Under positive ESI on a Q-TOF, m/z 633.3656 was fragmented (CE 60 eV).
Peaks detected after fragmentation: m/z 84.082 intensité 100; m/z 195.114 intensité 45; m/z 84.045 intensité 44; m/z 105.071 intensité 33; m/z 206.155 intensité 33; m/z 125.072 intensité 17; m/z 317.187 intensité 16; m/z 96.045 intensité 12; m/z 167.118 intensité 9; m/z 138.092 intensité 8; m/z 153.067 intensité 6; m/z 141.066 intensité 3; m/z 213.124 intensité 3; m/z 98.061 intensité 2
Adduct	[2M+H]+
Formula	C18H24N2O3
Diagnostic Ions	84.082 = tetrahydropyridinium (piperidine type)
Smiles	O=C1CCC(C(=O)N2CCC(OCCc3ccccc3)CC2)N1
Name	(5R)-5-[4-(2-phenylethoxy)piperidine-1-carbonyl]pyrrolidin-2-one
